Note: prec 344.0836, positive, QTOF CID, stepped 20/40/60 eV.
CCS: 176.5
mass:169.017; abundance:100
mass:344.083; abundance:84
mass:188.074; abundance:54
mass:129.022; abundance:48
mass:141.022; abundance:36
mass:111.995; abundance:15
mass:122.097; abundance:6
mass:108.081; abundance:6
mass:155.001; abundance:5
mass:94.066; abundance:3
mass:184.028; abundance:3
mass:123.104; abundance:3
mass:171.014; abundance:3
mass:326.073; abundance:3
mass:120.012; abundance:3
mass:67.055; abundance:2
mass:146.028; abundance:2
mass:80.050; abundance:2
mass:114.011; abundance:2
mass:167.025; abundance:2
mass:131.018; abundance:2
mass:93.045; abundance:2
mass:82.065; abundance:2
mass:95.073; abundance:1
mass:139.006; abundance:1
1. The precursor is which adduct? [M+H]+
2. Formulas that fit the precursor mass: C14H16Cl2FN5 (-1.0 ppm), C14H18ClN3O3S (+1.7 ppm), C18H15FNO3P (-3.0 ppm), C16H19Cl2NO3 (+6.2 ppm), C12H17ClF3N3OS (+8.8 ppm); 96 CHNOPSFCl formulas within 10 ppm
3. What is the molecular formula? C14H18ClN3O3S
4. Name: N-(5-chloropyridin-2-yl)-2-(3-cyclopropyl-1,1-dioxo-1lambda6-thiomorpholin-4-yl)acetamide
5. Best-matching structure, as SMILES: O=C(CN1CCS(=O)(=O)CC1C1CC1)Nc1ccc(Cl)cn1
